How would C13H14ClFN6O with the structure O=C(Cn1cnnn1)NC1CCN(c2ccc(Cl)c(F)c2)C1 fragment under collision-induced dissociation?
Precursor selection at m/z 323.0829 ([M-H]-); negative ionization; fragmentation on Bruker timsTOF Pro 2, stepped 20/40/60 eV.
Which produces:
80.026	3
98.036	100
138.068	5
144.003	6	C6H4ClFN-
158.018	8	C7H6ClFN-
295.077	49
323.080	5	C13H13ClFN6O-
Ion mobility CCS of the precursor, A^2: 185.1
